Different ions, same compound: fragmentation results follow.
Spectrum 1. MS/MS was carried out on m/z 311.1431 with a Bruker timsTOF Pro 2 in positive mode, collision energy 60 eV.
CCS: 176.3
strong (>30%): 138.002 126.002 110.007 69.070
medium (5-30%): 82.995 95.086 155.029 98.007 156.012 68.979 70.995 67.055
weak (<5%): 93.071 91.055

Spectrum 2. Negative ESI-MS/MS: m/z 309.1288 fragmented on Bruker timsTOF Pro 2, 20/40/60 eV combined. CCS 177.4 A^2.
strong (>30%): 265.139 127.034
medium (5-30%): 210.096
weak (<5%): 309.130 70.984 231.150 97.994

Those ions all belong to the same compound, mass 310.1358 from 311.1431 as [M+H]+; 310.1361 from 309.1288 as [M-H]-.
{"formula": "C15H22N2O3S", "fragments": "from the [M+H]+ precursor, 138.002 C6H4NOS+; 126.002 C5H4NOS+; 110.007 C5H4NS+; 82.995 C4H3S+; 69.070 C5H9+", "smiles": "Cc1sc(CNC(=O)CC2CCCC(C)C2)nc1C(=O)O"}
